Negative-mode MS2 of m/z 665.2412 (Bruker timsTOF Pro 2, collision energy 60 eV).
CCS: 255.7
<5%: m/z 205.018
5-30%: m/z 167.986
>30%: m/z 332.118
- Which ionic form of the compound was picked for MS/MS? [2M-H]-
- neutral_monoisotopic_mass: 333.1244
- What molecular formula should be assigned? C17H20ClN3O2
- Formula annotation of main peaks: 332.118 C17H19ClN3O2-, 167.986 C7H3ClNO2-
- Structural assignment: Cn1cc(C(=O)Nc2ccc(Cl)cc2O)c(C2CCCCC2)n1
